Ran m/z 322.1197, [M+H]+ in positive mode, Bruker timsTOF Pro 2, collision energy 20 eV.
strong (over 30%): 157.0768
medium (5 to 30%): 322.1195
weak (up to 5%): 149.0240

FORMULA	C18H15N3O3
SMILES	O=C(O)c1ccc(C(=O)NCc2ccccc2-n2cccn2)cc1
